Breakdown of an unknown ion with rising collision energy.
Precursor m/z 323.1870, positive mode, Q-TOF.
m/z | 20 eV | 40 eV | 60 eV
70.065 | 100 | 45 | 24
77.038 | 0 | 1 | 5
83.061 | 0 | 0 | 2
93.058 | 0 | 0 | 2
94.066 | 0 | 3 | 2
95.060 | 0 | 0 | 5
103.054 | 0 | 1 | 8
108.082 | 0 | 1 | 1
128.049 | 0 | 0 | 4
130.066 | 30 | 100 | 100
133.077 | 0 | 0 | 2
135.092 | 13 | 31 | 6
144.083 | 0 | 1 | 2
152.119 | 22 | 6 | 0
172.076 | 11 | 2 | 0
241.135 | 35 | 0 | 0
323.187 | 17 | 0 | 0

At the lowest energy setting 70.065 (C4H8N+) is the base peak; at the highest, 130.066 (C9H8N+) is.
1. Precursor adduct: [M+H]+
2. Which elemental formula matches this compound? C19H22N4O
3. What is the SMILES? Cn1cc(C2CCCN2C(=O)CCc2c[nH]c3ccccc23)cn1
4. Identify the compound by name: 3-(1H-indol-3-yl)-1-[2-(1-methyl-1H-pyrazol-4-yl)pyrrolidin-1-yl]propan-1-one
